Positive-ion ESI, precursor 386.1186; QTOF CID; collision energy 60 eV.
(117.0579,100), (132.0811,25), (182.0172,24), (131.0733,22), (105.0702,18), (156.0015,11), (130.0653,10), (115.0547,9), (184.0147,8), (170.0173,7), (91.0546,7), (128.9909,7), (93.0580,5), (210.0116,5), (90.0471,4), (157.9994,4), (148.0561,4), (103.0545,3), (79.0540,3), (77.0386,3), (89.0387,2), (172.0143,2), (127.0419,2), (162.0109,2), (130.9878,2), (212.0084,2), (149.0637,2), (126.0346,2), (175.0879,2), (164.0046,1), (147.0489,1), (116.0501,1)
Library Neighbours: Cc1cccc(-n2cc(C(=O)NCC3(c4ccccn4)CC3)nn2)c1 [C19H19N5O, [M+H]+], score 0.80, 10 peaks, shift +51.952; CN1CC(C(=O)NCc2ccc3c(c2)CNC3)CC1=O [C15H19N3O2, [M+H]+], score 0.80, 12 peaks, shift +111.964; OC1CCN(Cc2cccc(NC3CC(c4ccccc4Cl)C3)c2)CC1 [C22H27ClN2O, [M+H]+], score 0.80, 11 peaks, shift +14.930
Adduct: [M+H]+
Formula: C19H17ClFN5O
Diagnostic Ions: 91.0546 = benzyl/tropylium; 77.0386 = phenyl
Smiles: Cc1c(C(=O)NCc2ccc3c(c2)CNC3)nnn1-c1ccc(Cl)cc1F
